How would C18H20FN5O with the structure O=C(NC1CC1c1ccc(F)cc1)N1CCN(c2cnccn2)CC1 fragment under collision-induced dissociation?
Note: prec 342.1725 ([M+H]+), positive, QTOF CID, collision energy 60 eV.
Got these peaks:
122.0716; 1.00
95.0609; 0.37
79.0296; 0.29
149.0829; 0.20
148.0872; 0.15
120.0563; 0.14
81.0453; 0.13
115.0544; 0.12
133.0452; 0.09
109.0451; 0.08
96.0586; 0.08
82.0533; 0.07
121.0548; 0.06
69.0454; 0.05
133.0636; 0.05
135.0613; 0.05
CCS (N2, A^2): 173.5
